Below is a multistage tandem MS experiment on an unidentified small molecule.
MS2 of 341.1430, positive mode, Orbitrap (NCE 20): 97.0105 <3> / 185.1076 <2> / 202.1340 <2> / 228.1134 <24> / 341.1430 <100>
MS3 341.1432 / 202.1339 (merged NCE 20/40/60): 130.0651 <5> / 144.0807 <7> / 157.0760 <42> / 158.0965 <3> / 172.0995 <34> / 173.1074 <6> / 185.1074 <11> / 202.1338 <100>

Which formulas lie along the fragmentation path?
C18H21N4OS+, minus C6H5NOS gives C12H16N3+
{"adduct": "[M+H]+", "formula": "C18H20N4OS", "smiles": "Cn1nccc1-c1ccc(CCNC(=O)NCc2cccs2)cc1"}
